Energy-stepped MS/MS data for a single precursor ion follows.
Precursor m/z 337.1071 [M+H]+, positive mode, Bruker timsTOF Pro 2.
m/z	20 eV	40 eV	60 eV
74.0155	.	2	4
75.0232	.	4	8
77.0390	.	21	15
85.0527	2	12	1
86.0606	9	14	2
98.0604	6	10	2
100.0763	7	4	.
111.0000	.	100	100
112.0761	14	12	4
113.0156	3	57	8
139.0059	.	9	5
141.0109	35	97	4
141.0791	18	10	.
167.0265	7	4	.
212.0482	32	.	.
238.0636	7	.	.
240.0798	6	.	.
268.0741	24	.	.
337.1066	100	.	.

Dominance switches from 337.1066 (C15H18ClN4O3+) to 111.0000 (C6H4Cl+) across the collision energy range.
Formula: C15H17ClN4O3
Smiles: O=C(COc1ccc(Cl)cc1)N1CCOC(Cn2ccnn2)C1
